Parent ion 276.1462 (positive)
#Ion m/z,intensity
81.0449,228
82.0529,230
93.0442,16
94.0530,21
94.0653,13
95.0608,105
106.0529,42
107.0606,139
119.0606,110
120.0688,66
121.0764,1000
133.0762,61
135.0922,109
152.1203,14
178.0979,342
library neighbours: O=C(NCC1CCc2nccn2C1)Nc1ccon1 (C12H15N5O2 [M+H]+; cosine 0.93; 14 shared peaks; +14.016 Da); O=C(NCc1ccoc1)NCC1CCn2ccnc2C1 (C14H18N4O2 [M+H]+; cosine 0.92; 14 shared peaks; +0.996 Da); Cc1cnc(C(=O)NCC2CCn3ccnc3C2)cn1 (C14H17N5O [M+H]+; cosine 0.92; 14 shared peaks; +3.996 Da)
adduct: [M+H]+
candidate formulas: C13H17N5O2 (+2.5 ppm), C11H22N3O3P (-3.5 ppm), C12H22ClN3O2 (-4.1 ppm), C7H19F2N5O4 (-5.8 ppm), C8H17F4N5O (+7.3 ppm); 12 CHNOPSFCl formulas within 10 ppm
formula: C13H17N5O2
precursor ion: C13H18N5O2+
smiles: n1ccn2c1CCC(CNC(=O)Nc1nocc1C)C2
instrument: Bruker timsTOF Pro 2
collision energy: 60 eV
ccs: 164.3
